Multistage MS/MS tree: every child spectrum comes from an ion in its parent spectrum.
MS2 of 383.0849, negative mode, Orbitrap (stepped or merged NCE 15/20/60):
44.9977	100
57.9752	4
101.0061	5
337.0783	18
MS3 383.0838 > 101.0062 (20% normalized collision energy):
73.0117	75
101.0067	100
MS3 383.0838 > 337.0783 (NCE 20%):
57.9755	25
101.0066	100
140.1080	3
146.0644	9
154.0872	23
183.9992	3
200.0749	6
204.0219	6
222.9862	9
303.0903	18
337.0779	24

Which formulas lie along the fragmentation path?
C17H20ClN2O4S- -(CH2O2)-> C16H18ClN2O2S-
{"adduct": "[M+HCOO]-", "formula": "C16H19ClN2O2S", "smiles": "CC(C)(C)NC(=O)CSCc1cc(-c2ccc(Cl)cc2)no1"}
